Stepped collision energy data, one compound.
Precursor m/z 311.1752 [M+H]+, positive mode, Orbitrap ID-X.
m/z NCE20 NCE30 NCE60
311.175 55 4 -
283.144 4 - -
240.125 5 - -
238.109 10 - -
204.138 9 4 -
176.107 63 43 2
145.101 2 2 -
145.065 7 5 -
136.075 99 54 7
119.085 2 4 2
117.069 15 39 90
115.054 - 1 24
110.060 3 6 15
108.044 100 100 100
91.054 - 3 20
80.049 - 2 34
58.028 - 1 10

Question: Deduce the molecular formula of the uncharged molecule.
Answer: C19H22N2O2
Question: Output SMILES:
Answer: CCOc1ncccc1CN(C)C(=O)C1(c2ccccc2)CC1
Question: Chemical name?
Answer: N-[(2-ETHOXYPYRIDIN-3-YL)METHYL]-N-METHYL-1-PHENYLCYCLOPROPANE-1-CARBOXAMIDE
